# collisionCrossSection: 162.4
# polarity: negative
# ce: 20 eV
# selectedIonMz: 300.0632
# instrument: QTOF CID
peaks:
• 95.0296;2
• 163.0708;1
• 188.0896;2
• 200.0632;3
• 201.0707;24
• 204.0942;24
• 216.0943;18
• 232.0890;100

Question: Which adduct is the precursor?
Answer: [M-H]-
Question: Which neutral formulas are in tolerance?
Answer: C12H13F2N3O2S (+2.7 ppm), C10H15F3NO4P (+4.6 ppm), C8H13F2N3O7 (-5.6 ppm); 45 CHNOPSFCl formulas within 10 ppm
Question: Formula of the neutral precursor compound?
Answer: C12H13F2N3O2S
Question: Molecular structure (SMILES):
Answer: Cc1n[nH]c(C)c1NS(=O)(=O)Cc1c(F)cccc1F
